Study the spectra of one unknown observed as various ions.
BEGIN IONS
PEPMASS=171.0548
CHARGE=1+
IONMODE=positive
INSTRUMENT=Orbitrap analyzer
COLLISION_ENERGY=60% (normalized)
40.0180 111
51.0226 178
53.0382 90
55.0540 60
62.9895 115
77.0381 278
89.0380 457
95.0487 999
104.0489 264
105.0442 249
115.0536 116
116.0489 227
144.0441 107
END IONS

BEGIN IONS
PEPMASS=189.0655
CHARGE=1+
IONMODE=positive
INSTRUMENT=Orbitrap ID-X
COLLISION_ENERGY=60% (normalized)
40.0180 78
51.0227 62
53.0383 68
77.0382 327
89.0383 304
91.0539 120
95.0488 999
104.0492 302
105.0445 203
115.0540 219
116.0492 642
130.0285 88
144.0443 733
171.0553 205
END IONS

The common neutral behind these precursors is 188.0581 from 171.0548 as [M+H-H2O]+; 188.0582 from 189.0655 as [M+H]+.
Q: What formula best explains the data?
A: C10H8N2O2
Q: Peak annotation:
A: from the [M+H-H2O]+ precursor, 77.0381 C6H5+
Q: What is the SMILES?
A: O=C(O)c1cn[nH]c1-c1ccccc1
